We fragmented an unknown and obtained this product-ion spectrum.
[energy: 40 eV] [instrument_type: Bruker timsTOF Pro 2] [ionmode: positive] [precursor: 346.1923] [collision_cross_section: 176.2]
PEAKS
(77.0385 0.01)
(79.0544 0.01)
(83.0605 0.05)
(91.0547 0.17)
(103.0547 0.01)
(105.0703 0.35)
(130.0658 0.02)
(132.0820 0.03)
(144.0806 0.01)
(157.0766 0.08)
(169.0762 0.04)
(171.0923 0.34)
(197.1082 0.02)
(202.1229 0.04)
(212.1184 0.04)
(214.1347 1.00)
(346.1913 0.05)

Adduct [M+H]+ -> M = 346.1923 - 1.0073 = 345.1850 Da
Considering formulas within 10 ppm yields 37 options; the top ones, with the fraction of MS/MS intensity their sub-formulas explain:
C19H24FN3O2 -0.7 ppm, 100%
C22H23N3O +2.6 ppm, 100%
C15H20FN9 +7.1 ppm, 100%
C19H27N3OS -7.1 ppm, 100%
Equally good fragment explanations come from C22H23N3O and C15H20FN9. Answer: C22H23N3O, with +2.6 ppm error and RDBE 13.
My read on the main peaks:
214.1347 C13H16N3+, loss of C9H8O
212.1184 C13H14N3+, loss of C9H10O
171.0923 C11H11N2+, loss of C11H13NO
157.0766 C10H9N2+, loss of C12H15NO
105.0703 C8H9+, loss of C14H15N3O
91.0547 C7H7+, loss of C15H17N3O; benzyl/tropylium
83.0605 C4H7N2+, loss of C18H17NO
Explained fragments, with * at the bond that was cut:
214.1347 *N1CCN(c2cncc3ccccc23)CC1
212.1184 *N1CCN(c2cncc3ccccc23)CC1
105.0703 *CCc1ccccc1
91.0547 *Cc1ccccc1
These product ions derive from O=C(CCc1ccccc1)N1CCN(c2cncc3ccccc23)CC1, molecular formula C22H23N3O.
